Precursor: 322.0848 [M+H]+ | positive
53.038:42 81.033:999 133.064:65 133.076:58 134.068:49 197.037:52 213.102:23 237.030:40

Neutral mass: 321.0783. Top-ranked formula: C14H15N3O4S. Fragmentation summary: 197.037 C8H9N2O2S+; 133.076 C8H9N2+; 81.033 C5H5O+; 53.038 C4H5+. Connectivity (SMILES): CN1c2ccccc2N(CC(=O)NCc2ccco2)S1(=O)=O. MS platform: Orbitrap ID-X. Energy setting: NCE 30.
